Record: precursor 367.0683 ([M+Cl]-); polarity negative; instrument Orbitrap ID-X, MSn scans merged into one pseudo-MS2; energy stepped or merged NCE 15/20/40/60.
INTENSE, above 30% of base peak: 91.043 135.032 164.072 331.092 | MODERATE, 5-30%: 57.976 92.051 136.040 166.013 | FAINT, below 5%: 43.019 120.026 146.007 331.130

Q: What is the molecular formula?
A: C17H17FN2O2S
Q: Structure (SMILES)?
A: CCOC(=O)c1ccc(NC(=S)NCc2ccc(F)cc2)cc1
